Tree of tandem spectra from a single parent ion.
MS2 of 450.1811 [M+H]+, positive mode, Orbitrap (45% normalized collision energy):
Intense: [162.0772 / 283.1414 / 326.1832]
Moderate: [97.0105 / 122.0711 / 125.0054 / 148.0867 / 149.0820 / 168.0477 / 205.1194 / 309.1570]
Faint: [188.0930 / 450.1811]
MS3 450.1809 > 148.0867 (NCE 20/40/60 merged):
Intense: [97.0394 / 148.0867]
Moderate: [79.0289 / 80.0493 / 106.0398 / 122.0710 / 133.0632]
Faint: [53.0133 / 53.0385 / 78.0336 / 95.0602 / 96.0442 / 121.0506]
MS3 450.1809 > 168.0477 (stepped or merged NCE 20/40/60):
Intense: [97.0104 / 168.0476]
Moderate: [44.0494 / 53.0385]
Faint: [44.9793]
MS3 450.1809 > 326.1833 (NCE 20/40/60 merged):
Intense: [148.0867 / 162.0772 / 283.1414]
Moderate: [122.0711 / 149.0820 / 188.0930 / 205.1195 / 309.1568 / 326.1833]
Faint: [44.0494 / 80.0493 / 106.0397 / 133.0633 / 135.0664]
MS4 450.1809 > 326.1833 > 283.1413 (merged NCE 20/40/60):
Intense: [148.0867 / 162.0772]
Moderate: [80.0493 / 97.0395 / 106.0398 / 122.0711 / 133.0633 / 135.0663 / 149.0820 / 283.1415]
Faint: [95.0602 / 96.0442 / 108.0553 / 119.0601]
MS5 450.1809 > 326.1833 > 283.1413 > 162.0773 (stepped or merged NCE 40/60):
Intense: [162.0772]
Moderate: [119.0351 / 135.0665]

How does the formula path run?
C21H24N9OS+ -(C13H14N6OS)-> C8H10N3+
C21H24N9OS+ -(C13H14N8)-> C8H10NOS+
C21H24N9OS+ -(C6H4OS)-> C15H20N9+ -(C2H5N)-> C13H15N8+ -(C6H7N3)-> C7H8N5+
Q: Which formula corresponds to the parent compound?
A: C21H23N9OS
Q: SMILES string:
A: c1(CC(=O)NCCn2ncc3c(N4CCN(c5ncccn5)CC4)ncnc32)cccs1
